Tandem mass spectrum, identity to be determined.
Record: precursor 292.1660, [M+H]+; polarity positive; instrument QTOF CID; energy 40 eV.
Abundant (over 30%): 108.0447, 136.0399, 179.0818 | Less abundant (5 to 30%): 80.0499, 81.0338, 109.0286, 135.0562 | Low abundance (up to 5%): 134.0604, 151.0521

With [M+H]+ as the ion type, we get M = 292.1660 - 1.0073 = 291.1587.
Neutral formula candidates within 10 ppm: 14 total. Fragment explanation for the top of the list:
C8H21N9OS -0.9 ppm, 93%
C15H21N3O3 +1.5 ppm, 99%
C10H22ClN7O +4.4 ppm, 77%
C9H22N7O2P +5.0 ppm, 35%
C8H18FN9O2 +6.8 ppm, 73%
Final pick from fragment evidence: C15H21N3O3, at +1.5 ppm, RDBE 7.
Taking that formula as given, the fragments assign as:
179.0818 C9H11N2O2+, loss of C6H11NO
136.0399 C7H6NO2+, loss of C8H16N2O
135.0562 C7H7N2O+, loss of C8H15NO2
134.0604 C8H8NO+, loss of C7H14N2O2
108.0447 C6H6NO+, loss of C9H16N2O2
81.0338 C5H5O+, loss of C10H17N3O2
80.0499 C5H6N+, loss of C10H16N2O3
Conclusion: 4-(4-cyclopropyl-1,3-oxazole-5-carbonyl)-3-(2-methylpropyl)piperazin-2-one, C15H21N3O3, CC(C)CC1C(=O)NCCN1C(=O)c1ocnc1C1CC1.
